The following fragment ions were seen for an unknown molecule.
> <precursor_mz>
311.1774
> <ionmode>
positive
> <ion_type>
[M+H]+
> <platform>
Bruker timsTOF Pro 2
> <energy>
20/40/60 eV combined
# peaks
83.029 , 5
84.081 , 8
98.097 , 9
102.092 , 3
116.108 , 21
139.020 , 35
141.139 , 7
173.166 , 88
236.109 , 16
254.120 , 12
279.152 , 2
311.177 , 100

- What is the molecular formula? C16H23FN2O3
- Top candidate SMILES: c1cc(O)c(C(=O)N2CC(C)N(CCOC)C(C)C2)c(F)c1
